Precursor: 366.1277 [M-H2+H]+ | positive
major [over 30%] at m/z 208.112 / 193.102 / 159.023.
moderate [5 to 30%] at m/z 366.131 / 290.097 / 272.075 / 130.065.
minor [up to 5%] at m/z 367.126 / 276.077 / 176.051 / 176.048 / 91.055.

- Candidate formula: C20H21N3O2S
- Can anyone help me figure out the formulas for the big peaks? 290.097 C14H16N3O2S+, 208.112 C15H14N+, 193.102 C15H13+
- Connectivity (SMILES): Cc1nn(C)cc1S(=O)(=O)N1Cc2ccccc2C(c2ccccc2)C1
- Which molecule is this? 2-[(1,3-dimethyl-1H-pyrazol-4-yl)sulfonyl]-4-phenyl-1,2,3,4-tetrahydroisoquinoline
- MS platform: Bruker timsTOF Pro 2
- Which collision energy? 20 eV
- Collision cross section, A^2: 175.2
